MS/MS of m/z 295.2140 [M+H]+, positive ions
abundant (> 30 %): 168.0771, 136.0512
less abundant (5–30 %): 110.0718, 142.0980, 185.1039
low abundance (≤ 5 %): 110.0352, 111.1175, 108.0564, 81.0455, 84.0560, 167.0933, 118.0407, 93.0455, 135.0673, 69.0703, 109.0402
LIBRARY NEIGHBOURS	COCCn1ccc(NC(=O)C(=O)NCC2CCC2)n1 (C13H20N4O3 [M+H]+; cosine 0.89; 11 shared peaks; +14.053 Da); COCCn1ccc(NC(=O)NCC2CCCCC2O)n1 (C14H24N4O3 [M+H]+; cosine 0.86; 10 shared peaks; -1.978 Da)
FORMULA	C15H26N4O2
FRAGMENTS	185.1039 C7H13N4O2+, 168.0771 C7H10N3O2+, 142.0980 C6H12N3O+, 136.0512 C6H6N3O+, 111.1175 C8H15+, 110.0718 C5H8N3+, 110.0352 C4H4N3O+
SMILES	COCCn1ccc(NC(=O)NC2CCC(C)(C)CC2)n1
NAME	1-(4,4-dimethylcyclohexyl)-3-[1-(2-methoxyethyl)-1H-pyrazol-3-yl]urea
INSTRUMENT	Bruker timsTOF Pro 2
COLLISION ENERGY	40 eV
